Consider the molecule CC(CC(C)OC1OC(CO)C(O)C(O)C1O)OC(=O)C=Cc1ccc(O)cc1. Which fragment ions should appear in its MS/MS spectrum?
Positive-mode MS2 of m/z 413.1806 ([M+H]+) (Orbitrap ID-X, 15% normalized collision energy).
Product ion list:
peak  Ion m/z  int  Ion
1  147.0438  100  C9H7O2+
2  165.0547  2  C9H9O3+
3  251.1280  21  C14H19O4+
4  309.0978  4
